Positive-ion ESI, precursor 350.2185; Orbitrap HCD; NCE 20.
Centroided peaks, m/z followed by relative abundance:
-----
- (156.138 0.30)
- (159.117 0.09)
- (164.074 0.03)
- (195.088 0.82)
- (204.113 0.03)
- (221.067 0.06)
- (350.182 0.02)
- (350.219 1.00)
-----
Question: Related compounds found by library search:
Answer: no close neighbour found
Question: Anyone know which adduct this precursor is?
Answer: [M+H]+
Question: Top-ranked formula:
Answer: C17H27N5O3
Question: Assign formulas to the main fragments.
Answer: 195.088 C8H11N4O2+, 156.138 C9H18NO+
Question: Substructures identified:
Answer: amide, urea, piperidine, pyrazole
Question: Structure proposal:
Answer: CN(C)C(=O)Cn1ccc(NC(=O)N2CCC3(CCOCC3)CC2)n1
